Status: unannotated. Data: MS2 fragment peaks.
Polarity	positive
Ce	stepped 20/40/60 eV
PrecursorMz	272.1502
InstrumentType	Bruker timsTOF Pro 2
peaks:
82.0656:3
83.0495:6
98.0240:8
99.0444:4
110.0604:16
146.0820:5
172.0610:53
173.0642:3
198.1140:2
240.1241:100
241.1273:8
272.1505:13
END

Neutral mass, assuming [M+H]+: 272.1502 - 1.0073 = 271.1429 Da.
Mass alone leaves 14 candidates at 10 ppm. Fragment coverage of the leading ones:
C13H21NO5 +3.5 ppm, 95%
C11H23F2NO2S +4.3 ppm, 74%
C8H22ClN5O3 +6.7 ppm, 48%
Checked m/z 146.0820 again - fits C6H12NO3+ under C13H21NO5, nothing fits under C11H23F2NO2S.
Taking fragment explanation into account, C13H21NO5 ranks highest (+3.5 ppm; RDBE 4).
Peak-by-peak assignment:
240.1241 C12H18NO4+, loss of methanol (CH4O)
172.0610 C7H10NO4+, loss of C6H12O
146.0820 C6H12NO3+, loss of C7H10O2
110.0604 C6H8NO+, loss of C7H14O4
99.0444 C5H7O2+, loss of C8H15NO3
98.0240 C4H4NO2+, loss of C9H18O3
83.0495 C5H7O+, loss of C8H15NO4
Pieces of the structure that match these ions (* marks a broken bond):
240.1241 *C1(CC(=O)N2CCC(O)(C(=O)O)CC2)CCC1
172.0610 *C(=O)N1CCC(O)(C(=O)O)CC1
146.0820 *N1CCC(O)(C(=O)O)CC1
83.0495 *C1(OC)CCC1
Everything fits 4-hydroxy-1-[2-(1-methoxycyclobutyl)acetyl]piperidine-4-carboxylic acid, C13H21NO5, SMILES COC1(CC(=O)N2CCC(O)(C(=O)O)CC2)CCC1.
